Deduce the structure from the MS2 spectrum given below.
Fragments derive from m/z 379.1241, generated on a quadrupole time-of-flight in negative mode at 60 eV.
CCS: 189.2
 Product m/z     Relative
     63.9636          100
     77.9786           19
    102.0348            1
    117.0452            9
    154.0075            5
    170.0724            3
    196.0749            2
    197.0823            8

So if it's [M-H]-, the molecule itself is 379.1241 + 1.0073 = 380.1314 Da.
134 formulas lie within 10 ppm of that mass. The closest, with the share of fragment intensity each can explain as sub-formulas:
C17H21FN4O3S -1.2 ppm, 100%
C11H22FN8O2PS +1.5 ppm, 100%
C20H20N4O2S +1.8 ppm, 100%
C18H25N2O3PS -2.6 ppm, 100%
C10H18F2N10O2S +2.8 ppm, 100%
Result: C20H20N4O2S (+1.8 ppm, RDBE 13). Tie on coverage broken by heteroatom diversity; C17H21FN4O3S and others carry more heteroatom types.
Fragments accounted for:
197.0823 C11H9N4-, loss of C9H10O2S
77.9786 CH2O2S-, loss of C19H17N4
63.9636 O2S-, loss of C20H19N4
Q: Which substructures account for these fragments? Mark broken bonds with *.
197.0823 *Nc1nc2cc(C)nn2c2ccccc12
Spectrum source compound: Cc1cc2nc(NCCS(=O)(=O)Cc3ccccc3)c3ccccc3n2n1, C20H20N4O2S.
